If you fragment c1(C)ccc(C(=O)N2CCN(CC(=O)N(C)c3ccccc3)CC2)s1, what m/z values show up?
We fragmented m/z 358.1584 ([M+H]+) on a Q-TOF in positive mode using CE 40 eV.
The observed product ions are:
# Tall [> 30 %]
125.0063
# Medium [5–30 %]
223.0907	168.0486
